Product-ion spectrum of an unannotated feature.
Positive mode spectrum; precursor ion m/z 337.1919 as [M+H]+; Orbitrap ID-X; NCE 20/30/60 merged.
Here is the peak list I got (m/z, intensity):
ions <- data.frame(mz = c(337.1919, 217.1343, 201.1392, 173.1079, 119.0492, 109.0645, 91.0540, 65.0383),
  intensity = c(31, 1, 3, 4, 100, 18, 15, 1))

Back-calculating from [M+H]+, 337.1919 - 1.0073 yields a neutral mass of 336.1846 Da.
Candidates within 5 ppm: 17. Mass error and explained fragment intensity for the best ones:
C18H25FN2O3 -0.9 ppm, 76%
C19H29O3P -2.4 ppm, 70%
C21H24N2O2 +2.5 ppm, 76%
C20H29ClO2 -2.9 ppm, 70%
Tie-break: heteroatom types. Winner C21H24N2O2 (+2.5 ppm, RDBE 11); runner-up C18H25FN2O3 needs more element kinds.
Explained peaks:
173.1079 C11H13N2+, loss of C10H12O2
119.0492 C8H7O+, loss of C13H18N2O
91.0540 C7H7+, loss of C14H18N2O2
The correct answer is 1,4-Bis(3-methylbenzoyl)-1,4-diazepane, C21H24N2O2, SMILES Cc1cccc(C(=O)N2CCCN(C(=O)c3cccc(C)c3)CC2)c1.
